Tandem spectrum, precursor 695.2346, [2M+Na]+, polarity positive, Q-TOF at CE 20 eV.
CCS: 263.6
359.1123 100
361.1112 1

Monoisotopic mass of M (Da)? 336.1222. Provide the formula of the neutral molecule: C18H16N4O3. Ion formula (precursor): C36H32N8NaO6+. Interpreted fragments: 359.1123 C18H16N4NaO3+.
